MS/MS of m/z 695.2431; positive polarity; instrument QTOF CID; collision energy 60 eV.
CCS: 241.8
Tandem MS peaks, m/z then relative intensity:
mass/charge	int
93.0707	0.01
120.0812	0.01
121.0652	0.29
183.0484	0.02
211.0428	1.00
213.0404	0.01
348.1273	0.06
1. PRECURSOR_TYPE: [2M+H]+
2. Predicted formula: C18H21NO4S
3. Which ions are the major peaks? 348.1273 C18H22NO4S+; 211.0428 C10H11O3S+; 121.0652 C8H9O+
4. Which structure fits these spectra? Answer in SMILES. Cc1cc(S(C)(=O)=O)cc(C(=O)N2CCCc3occc3C2)c1C
